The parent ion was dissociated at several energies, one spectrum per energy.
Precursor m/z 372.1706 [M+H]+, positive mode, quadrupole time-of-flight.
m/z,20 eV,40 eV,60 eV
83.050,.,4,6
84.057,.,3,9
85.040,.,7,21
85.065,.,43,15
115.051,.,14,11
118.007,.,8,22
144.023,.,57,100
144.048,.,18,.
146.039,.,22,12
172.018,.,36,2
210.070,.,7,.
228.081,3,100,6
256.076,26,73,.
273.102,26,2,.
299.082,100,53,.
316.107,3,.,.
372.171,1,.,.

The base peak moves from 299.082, C11H15N4O4S+, at the lowest energy to 144.023, C4H6N3OS+, at the highest.
{"fragments": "299.082 C11H15N4O4S+, 273.102 C10H17N4O3S+, 256.076 C10H14N3O3S+, 228.081 C9H14N3O2S+, 146.039 C4H8N3OS+, 144.023 C4H6N3OS+, 118.007 C2H4N3OS+, 115.051 C4H7N2O2+", "formula": "C15H25N5O4S", "smiles": "CC(Sc1n[nH]c(=O)n1CC1CCCO1)C(=O)NC(=O)NC(C)(C)C"}
